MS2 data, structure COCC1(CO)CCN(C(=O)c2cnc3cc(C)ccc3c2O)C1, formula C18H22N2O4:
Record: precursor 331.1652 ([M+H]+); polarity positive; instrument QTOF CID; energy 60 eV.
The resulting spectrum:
large	96.081 / 103.055 / 130.065 / 158.060 / 186.055
medium	77.039 / 142.066 / 146.118
small	80.050 / 81.058 / 84.081 / 104.050 / 114.092 / 128.050
CCS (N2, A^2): 180.7
